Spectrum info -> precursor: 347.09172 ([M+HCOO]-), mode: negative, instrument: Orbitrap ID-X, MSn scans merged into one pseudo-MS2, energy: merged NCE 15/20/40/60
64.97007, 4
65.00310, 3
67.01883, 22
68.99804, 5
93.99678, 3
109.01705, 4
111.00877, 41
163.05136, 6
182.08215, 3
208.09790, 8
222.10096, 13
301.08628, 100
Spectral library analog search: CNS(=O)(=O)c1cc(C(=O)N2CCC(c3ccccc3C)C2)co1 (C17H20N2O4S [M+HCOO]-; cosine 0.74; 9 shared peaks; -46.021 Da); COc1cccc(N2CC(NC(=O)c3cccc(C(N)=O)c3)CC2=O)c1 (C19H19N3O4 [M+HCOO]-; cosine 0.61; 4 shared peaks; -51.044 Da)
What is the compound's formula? C12H18N2O5S
Detected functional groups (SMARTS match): amide; sulfonamide; morpholine; furan
Which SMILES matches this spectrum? C1OCCN(C(=O)c2coc(S(=O)(=O)NC)c2)C1CC
